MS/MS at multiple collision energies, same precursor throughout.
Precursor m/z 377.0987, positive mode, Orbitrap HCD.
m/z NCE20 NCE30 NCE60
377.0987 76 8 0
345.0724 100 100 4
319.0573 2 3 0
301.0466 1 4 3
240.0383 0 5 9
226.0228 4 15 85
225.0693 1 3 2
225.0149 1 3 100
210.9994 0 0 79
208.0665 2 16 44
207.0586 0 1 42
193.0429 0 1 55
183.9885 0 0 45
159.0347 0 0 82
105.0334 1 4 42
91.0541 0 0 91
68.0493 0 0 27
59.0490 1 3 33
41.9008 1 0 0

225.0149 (C9H9N2OS2+) becomes the base peak at high energy, while 345.0724 (C17H17N2O2S2+) holds that role at low energy.
ADDUCT: [M+H]+
FORMULA: C18H20N2O3S2
SMILES: COCCn1c(SCC(=O)c2ccccc2)nc2c(c1=O)SC(C)C2
